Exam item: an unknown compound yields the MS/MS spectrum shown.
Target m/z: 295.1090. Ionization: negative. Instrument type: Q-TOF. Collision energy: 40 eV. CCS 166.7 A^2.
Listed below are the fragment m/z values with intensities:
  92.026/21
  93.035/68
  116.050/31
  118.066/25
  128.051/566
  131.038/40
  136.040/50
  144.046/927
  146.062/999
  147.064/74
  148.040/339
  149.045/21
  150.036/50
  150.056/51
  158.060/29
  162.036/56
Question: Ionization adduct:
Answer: [M-H]-
Question: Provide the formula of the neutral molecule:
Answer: C17H16N2O3
Question: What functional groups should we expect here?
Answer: amide; lactam; phenol; benzene ring
Question: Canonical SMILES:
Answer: O=C1CC(CNC(=O)c2cccc(O)c2)c2ccccc2N1
